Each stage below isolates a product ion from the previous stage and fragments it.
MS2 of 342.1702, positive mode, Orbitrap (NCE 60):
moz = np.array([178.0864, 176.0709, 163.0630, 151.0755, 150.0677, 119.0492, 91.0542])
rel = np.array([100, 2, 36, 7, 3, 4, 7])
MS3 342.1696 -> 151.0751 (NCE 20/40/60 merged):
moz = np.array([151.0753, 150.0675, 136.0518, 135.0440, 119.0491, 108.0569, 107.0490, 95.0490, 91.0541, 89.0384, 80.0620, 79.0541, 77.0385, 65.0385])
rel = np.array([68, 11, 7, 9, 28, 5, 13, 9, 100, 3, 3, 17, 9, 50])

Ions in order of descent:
C20H24NO4+ -(C11H13NO2)-> C9H11O2+
ADDUCT: [M+H]+
FORMULA: C20H23NO4
NAME: (+)-Corypalmine
SMILES: COc1cc2c(cc1O)CCN1Cc3c(ccc(OC)c3OC)CC21
